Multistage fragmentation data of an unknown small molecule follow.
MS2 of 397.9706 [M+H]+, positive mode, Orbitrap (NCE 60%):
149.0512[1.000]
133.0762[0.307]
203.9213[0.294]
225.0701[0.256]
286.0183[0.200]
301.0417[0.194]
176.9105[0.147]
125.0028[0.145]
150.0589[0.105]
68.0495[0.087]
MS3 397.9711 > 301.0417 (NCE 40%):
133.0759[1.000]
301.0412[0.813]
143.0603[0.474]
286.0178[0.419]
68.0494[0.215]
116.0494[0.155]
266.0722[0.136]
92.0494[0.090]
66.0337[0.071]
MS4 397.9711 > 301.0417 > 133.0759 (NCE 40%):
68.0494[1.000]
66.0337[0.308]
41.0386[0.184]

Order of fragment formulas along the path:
C15H11BrClFN3O2+ -(BrH2O)-> C15H9ClFN3O+ -(C7ClFNO)-> C8H9N2+
{"formula": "C15H10BrClFN3O2", "smiles": "Cn1cnc2c(F)c(Nc3ccc(Br)cc3Cl)c(C(=O)O)cc21"}
